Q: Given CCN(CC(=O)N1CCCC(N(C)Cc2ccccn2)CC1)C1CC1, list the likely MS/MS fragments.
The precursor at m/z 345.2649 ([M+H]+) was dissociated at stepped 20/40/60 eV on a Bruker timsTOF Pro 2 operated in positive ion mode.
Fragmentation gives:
70.0652 4 C4H8N+
96.0812 3 C6H10N+
98.0968 100 C6H12N+
100.1123 29 C6H14N+
123.0924 3 C7H11N2+
126.0918 28 C7H12NO+
223.1801 4 C13H23N2O+
345.2653 89 C20H33N4O+
